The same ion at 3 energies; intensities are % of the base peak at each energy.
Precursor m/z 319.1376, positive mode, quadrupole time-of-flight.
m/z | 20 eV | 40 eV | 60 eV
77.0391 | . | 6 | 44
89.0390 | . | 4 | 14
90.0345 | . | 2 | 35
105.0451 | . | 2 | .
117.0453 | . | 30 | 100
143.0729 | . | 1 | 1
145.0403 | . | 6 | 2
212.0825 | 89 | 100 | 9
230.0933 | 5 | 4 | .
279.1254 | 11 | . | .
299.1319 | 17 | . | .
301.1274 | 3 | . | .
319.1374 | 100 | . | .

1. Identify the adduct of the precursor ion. [M+H]+
2. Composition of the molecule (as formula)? C16H16F2N4O
3. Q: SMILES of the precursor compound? O=C(NC1(C(F)F)CC1)c1nc(C2CC2)n(-c2ccccc2)n1
